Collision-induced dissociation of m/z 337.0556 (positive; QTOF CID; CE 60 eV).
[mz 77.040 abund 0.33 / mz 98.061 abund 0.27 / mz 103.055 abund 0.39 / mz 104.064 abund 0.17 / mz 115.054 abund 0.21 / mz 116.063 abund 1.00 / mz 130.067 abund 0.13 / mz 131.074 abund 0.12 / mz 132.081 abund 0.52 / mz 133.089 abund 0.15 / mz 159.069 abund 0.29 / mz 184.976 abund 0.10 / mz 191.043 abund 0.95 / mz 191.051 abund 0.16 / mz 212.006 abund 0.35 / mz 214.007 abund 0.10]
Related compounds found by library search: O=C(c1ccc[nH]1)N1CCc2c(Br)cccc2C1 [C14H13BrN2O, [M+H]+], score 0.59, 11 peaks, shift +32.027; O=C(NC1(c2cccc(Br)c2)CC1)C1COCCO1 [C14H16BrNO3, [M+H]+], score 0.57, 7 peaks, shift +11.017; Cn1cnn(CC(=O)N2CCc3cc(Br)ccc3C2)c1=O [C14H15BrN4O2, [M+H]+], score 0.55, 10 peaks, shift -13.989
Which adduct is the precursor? [M+H]+
Molecular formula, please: C15H17BrN2O2
Any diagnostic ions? 77.040 = phenyl
Connectivity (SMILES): O=C1CCC(C(=O)N2CCc3c(Br)cccc3C2)CN1
Proper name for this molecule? 5-(5-bromo-1,2,3,4-tetrahydroisoquinoline-2-carbonyl)piperidin-2-one
